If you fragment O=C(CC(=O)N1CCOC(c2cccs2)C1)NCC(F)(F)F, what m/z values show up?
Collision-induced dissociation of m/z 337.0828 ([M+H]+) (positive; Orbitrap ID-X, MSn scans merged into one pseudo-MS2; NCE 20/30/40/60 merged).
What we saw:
<masses>72.044 97.011 111.026 112.039 123.026 125.029 130.050 134.006 150.037 152.016 152.053 170.063 178.032 192.048 211.069 319.072</masses>
<heights>14.7 25.0 11.0 11.4 17.0 14.6 12.5 44.8 12.7 30.3 33.1 44.3 100.0 19.9 58.2 72.2</heights>
<label>"C3H6NO+" "C5H5S+" "C6H7S+" "C5H6NO2+" "C7H7S+" "C6H7NS+" "" "C7H4NS+" "C8H8NS+" "C7H6NOS+" "C8H10NS+" "C8H12NOS+" "C9H8NOS+" "C10H10NOS+" "C7H10F3N2O2+" "C13H14F3N2O2S+"</label>
